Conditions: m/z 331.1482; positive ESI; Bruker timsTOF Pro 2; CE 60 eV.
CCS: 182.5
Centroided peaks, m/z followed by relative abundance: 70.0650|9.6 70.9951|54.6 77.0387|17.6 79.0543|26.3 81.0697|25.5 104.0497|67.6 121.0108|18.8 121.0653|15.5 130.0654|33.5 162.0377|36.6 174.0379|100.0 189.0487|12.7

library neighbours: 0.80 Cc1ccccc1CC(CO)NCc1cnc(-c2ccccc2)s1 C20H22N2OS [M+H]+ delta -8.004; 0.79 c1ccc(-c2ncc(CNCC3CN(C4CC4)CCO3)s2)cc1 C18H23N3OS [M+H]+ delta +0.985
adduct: [M+H]+
neutral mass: 330.1402
formula: C18H22N2O2S
fragments: 174.0379 C10H8NS+; 162.0377 C9H8NS+; 104.0497 C7H6N+
groups: amide; methoxy; benzene ring; thiazole
smiles: COCCC1(C(=O)NCc2cnc(-c3ccccc3)s2)CCC1
